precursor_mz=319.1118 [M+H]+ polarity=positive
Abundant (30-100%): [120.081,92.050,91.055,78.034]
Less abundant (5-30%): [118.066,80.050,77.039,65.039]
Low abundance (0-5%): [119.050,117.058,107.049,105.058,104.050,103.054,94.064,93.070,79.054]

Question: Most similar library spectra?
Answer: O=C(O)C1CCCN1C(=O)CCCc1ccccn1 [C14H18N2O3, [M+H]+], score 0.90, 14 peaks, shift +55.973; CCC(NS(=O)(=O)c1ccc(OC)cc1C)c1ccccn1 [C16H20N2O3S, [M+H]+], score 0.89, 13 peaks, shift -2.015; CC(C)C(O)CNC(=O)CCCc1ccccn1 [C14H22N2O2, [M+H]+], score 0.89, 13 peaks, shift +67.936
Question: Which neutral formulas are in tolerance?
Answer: C16H18N2O3S (+2.2 ppm), C14H23O4PS (-3.0 ppm), C13H17ClF2N4O (-4.3 ppm), C13H16F2N2O5 (+5.6 ppm), C8H17ClF2N6O3 (+8.3 ppm); 66 CHNOPSFCl formulas within 10 ppm
Question: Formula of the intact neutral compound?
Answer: C16H18N2O3S
Question: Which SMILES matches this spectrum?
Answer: CCC(NS(=O)(=O)c1cccc2c1OCC2)c1ccccn1
Question: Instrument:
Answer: Bruker timsTOF Pro 2
Question: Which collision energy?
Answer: 60 eV
Question: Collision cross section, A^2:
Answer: 170.3
